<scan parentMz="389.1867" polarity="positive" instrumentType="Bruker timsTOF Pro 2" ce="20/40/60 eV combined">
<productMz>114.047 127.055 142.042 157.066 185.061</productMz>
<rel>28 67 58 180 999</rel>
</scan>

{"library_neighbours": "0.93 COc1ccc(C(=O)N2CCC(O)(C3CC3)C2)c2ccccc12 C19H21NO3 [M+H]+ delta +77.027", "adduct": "[M+H]+", "formula": "C24H24N2O3", "fragments": "185.061 C12H9O2+, 157.066 C11H9O+, 142.042 C10H6O+, 127.055 C10H7+", "groups": "amide; lactam; methoxy; benzene ring", "name": "4-methoxy-N-[(1-methyl-5-oxo-2-phenylpyrrolidin-3-yl)methyl]naphthalene-1-carboxamide", "smiles": "COc1ccc(C(=O)NCC2CC(=O)N(C)C2c2ccccc2)c2ccccc12"}
